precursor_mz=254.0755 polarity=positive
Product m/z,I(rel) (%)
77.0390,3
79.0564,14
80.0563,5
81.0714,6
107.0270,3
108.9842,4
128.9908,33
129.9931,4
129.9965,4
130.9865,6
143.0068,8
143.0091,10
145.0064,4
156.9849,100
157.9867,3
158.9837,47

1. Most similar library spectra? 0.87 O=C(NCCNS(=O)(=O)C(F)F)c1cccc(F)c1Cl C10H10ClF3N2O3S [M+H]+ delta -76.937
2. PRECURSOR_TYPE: [M+H-H2O]+
3. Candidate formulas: C11H14FN3O2S (-1.1 ppm), C13H15ClFNO2 (+4.6 ppm), C16H11F2NO (-7.7 ppm), C8H16Cl2FN5 (+7.8 ppm); 27 CHNOPSFCl formulas within 10 ppm
4. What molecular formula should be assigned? C13H15ClFNO2
5. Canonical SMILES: O=C(NCCC1CCCO1)c1cc(Cl)ccc1F
6. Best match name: 5-chloro-2-fluoro-N-[2-(oxolan-2-yl)ethyl]benzamide
7. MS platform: Bruker timsTOF Pro 2
8. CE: 40 eV
9. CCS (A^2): 151.6
